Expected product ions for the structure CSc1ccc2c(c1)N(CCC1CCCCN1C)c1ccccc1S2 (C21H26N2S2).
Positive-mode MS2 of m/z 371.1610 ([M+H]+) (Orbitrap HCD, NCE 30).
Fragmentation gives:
- strong, above 30% of base peak: 98.0961 / 126.1274
- medium, 5-30%: 371.1616
- weak, below 5%: 258.0408
